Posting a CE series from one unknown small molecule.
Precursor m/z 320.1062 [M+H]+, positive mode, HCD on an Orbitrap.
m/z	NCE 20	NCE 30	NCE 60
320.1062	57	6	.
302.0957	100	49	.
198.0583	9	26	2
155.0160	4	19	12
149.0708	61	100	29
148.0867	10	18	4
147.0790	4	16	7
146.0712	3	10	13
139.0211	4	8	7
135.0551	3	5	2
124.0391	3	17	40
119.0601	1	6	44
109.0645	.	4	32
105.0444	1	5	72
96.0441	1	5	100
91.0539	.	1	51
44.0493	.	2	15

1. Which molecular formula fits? C15H17N3O3S
2. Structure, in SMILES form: Cc1ccc(S(=O)(=O)NCCNC(=O)c2ccccn2)cc1
